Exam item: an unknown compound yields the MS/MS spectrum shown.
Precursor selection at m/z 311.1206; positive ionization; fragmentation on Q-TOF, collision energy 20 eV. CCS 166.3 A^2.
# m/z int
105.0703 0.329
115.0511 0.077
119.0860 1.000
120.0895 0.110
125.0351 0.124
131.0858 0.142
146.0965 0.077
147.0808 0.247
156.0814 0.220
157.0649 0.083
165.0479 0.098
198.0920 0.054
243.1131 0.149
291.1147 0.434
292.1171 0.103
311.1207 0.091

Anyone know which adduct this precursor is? [M+H]+. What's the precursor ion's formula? C15H17F2N2O3+. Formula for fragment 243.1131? C14H15N2O2+. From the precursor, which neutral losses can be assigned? FH (hydrogen fluoride) to 291.1147. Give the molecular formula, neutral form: C15H16F2N2O3. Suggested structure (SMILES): Cc1cccc(CCC(=O)Nc2c(OC(F)F)noc2C)c1.
